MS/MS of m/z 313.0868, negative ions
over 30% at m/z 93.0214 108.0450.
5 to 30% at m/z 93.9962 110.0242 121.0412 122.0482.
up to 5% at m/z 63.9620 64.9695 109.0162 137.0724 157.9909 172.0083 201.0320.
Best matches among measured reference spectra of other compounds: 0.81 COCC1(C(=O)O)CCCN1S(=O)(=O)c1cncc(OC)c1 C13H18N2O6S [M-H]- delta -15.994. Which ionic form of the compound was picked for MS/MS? [M-H]-. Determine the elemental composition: C13H18N2O5S. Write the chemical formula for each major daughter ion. 157.9909 C5H4NO3S-; 108.0450 C6H6NO-; 93.9962 CH4NO2S-. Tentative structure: COc1cncc(S(=O)(=O)N(C)C2(C(=O)O)CCCC2)c1. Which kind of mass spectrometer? Bruker timsTOF Pro 2. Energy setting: 60 eV. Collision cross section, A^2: 164.7.
